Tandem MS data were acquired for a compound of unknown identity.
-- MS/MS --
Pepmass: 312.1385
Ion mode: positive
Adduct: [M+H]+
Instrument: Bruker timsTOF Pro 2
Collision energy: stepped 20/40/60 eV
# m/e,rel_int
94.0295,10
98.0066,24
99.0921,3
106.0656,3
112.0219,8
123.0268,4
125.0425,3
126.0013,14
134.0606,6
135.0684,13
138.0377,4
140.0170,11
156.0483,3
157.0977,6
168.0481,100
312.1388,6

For [M+H]+ the neutral molecule weighs 312.1385 - 1.0073 = 311.1312.
Only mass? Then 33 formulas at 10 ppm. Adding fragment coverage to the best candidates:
C14H21N3O3S +2.8 ppm, 95%
C8H22N7O2PS +6.1 ppm, 97%
C9H19F2N7OS -8.9 ppm, 90%
Equal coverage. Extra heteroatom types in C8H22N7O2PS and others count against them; C14H21N3O3S stands (+2.8 ppm, RDBE 6).
Here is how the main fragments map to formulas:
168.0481 C8H10NOS+, loss of C6H12N2O2
157.0977 C7H13N2O2+, loss of C7H9NOS
140.0170 C6H6NOS+, loss of C8H16N2O2
126.0013 C5H4NOS+, loss of C9H18N2O2
112.0219 C5H6NS+, loss of C9H16N2O3
98.0066 C4H4NS+, loss of C10H18N2O3
94.0295 C5H4NO+, loss of C9H18N2O2S
Which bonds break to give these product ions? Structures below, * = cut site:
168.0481 *Cc1cnc(C2CCCO2)s1
157.0977 *CN1CCN(C(=O)CO)CC1
98.0066 *Cc1cnc(*)s1
Annotation: O=C(CO)N1CCN(Cc2cnc(C3CCCO3)s2)CC1, C14H21N3O3S
